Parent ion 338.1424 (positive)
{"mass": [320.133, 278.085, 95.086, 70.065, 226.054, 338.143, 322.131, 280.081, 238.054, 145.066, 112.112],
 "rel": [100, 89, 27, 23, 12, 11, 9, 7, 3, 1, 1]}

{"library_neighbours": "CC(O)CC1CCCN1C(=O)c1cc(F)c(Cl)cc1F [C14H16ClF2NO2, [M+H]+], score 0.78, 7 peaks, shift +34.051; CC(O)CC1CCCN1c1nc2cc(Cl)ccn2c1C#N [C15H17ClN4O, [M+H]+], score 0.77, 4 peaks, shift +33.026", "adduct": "[M+H]+", "formula": "C17H23NO4S", "precursor_ion": "C17H24NO4S+", "groups": "amide; sulfone; alcohol; benzene ring; pyrrolidine", "smiles": "Cc1ccc2c(c1)CC(C(=O)N1CCCC1CC(C)O)S2(=O)=O", "instrument": "Bruker timsTOF Pro 2", "collision_energy": "20 eV", "ccs": "177.0"}
